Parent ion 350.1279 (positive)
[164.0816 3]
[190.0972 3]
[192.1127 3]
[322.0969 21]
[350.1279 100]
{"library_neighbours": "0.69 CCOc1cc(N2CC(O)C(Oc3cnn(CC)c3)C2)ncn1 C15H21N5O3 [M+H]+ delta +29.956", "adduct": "[M+H]+", "formula": "C15H19N5O3S", "fragments": "322.0969 C13H16N5O3S+", "neutral_losses": "C2H4 (ethylene) to 322.0969", "groups": "sulfonamide, pyridine, pyrrolidine", "smiles": "CCOc1nccnc1N1CCC(NS(=O)(=O)c2cccnc2)C1", "name": "N-[1-(3-ETHOXYPYRAZIN-2-YL)PYRROLIDIN-3-YL]PYRIDINE-3-SULFONAMIDE", "instrument": "Orbitrap ID-X", "collision_energy": "NCE 20"}
